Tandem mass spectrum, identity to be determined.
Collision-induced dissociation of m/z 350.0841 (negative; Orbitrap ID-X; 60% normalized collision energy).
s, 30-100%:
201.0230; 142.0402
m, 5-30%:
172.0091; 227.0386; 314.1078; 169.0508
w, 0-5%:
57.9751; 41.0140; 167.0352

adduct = [M+Cl]-
formula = C15H17N5OS
smiles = c1ccc2c(c1)[nH]c1nc(SCCN3CCOCC3)nnc12
name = 3-[(2-morpholin-4-ylethyl)thio]-5H-[1,2,4]triazino[5,6-b]indole
